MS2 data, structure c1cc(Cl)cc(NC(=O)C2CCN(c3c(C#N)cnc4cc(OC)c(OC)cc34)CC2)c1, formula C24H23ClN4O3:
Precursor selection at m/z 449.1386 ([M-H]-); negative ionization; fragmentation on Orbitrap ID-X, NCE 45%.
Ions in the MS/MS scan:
major, above 30% of base peak at m/z 228.077 [C12H10N3O2-],213.053.
moderate, 5-30% at m/z 198.030,126.011.
minor, below 5% at m/z 226.062 [C12H8N3O2-],212.045,208.052 [C12H6N3O-].
